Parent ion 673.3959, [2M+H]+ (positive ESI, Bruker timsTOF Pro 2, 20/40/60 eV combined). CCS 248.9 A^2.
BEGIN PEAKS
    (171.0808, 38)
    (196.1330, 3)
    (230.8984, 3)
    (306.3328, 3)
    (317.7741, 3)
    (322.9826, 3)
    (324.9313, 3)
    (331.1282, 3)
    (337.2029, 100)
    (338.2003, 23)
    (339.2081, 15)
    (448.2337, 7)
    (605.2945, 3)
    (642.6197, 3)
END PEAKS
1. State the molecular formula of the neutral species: C20H24N4O
2. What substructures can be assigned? methoxy; tertiary amine; benzene ring; piperidine
3. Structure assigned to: 1-[(6-methoxynaphthalen-2-yl)methyl]-4-(4-methyl-4H-1,2,4-triazol-3-yl)piperidine
4. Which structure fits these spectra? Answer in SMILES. COc1ccc2cc(CN3CCC(c4nncn4C)CC3)ccc2c1
